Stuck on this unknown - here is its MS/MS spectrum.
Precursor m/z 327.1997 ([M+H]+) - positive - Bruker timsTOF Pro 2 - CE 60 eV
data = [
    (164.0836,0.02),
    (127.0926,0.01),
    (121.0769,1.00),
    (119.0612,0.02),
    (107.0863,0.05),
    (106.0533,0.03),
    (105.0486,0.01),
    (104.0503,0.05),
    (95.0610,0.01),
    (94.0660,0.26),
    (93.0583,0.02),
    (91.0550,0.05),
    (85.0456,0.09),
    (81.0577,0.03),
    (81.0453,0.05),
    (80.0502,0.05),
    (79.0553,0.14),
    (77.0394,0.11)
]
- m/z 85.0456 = C5H6F+
- Elemental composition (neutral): C16H24F2N4O
- Proposed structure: O=C(NCCC1CCC(F)(F)CC1)NC1CCc2cn[nH]c2C1
- Proper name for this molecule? 1-[2-(4,4-difluorocyclohexyl)ethyl]-3-(4,5,6,7-tetrahydro-1H-indazol-6-yl)urea
